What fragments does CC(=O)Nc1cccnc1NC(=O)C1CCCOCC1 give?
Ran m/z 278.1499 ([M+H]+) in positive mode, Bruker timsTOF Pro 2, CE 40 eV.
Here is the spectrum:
INTENSE, above 30% of base peak: 79.055 [C6H7+] 81.070 [C6H9+] 110.072 [C5H8N3+] | MODERATE, 5-30%: 77.039 [C6H5+] 83.050 [C5H7O+] 93.045 [C5H5N2+] 99.081 [C6H11O+] 134.072 [C7H8N3+] 152.082 [C7H10N3O+] | FAINT, below 5%: 109.065 [C7H9O+] 127.076 [C7H11O2+]
